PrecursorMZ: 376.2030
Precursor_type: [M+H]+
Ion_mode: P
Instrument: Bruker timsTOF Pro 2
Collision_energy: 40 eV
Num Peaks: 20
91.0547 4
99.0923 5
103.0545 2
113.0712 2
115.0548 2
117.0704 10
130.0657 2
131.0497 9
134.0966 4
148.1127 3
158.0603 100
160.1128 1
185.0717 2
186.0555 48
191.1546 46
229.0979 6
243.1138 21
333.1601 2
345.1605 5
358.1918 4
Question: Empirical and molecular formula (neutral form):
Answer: C23H25N3O2
Question: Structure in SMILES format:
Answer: c1(CC(=O)N2CCN(C)C(Cc3ccccc3)C2)cc2ccccc2c(=O)[nH]1
